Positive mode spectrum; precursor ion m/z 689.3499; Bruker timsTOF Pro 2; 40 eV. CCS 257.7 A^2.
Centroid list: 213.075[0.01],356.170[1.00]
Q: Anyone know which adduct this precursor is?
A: [2M+Na]+
Q: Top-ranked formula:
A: C16H23N5O3
Q: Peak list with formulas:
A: 356.170 C16H23N5NaO3+
Q: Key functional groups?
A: amide, methoxy, imidazole
Q: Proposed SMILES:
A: CCC(C)(OC)C(=O)N1CC(C)(c2nnc(-c3cn(C)cn3)o2)C1
